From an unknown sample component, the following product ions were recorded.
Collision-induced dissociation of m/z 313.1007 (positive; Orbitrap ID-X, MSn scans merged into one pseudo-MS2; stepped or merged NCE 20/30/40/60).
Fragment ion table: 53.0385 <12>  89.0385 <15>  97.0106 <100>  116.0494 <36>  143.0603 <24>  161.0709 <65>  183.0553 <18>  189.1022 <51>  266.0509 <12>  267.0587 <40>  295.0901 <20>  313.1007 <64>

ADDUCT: [M+H]+
FORMULA: C17H16N2O2S
GROUPS: amide; benzene ring; pyridine; thiophene
SMILES: CCOc1ccc2cccc(NC(=O)Cc3cccs3)c2n1
